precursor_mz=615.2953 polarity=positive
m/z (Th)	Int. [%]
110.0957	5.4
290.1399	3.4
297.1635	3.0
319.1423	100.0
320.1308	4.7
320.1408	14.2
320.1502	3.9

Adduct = [2M+Na]+
Formula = C18H20N2O2
Precursor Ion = C36H40N4NaO4+
Smiles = CC(CCc1ccc(O)cc1)Nc1ccc2c(c1)C(=O)NC2
Instrument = Bruker timsTOF Pro 2
Collision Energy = 40 eV
Ccs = 238.5
